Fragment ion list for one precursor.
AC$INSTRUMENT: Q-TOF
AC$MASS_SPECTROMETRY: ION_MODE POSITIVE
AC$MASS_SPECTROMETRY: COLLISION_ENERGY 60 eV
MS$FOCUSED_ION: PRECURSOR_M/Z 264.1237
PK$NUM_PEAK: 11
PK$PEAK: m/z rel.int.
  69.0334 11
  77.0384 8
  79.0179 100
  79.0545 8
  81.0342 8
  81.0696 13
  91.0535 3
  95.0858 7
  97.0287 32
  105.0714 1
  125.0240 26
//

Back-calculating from [M+H]+, 264.1237 - 1.0073 yields a neutral mass of 263.1164 Da.
At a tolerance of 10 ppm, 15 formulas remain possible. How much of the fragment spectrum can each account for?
C7H17N7O2S -0.1 ppm, 100%
C14H17NO4 +2.5 ppm, 100%
C8H18N5O3P +6.5 ppm, 100%
Tie-break: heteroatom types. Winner C14H17NO4 (+2.5 ppm, RDBE 7); runner-up C7H17N7O2S needs more element kinds.
Main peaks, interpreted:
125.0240 C6H5O3+, loss of C8H13NO
97.0287 C5H5O2+, loss of C9H13NO2
81.0696 C6H9+, loss of C8H9NO4
81.0342 C5H5O+, loss of C9H13NO3
79.0179 C5H3O+, loss of C9H15NO3
77.0384 C6H5+, loss of C8H13NO4
69.0334 C4H5O+, loss of C10H13NO3
Here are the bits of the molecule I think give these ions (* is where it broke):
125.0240 *Cc1ccc(C(=O)O)o1
97.0287 *C(=O)c1ccc(*)o1
81.0696 *C1CC=CCC1
81.0342 *Cc1ccc(*)o1
Confirmed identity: 5-{[2-(cyclohex-3-en-1-yl)acetamido]methyl}furan-2-carboxylic acid, C14H17NO4, O=C(CC1CC=CCC1)NCc1ccc(C(=O)O)o1
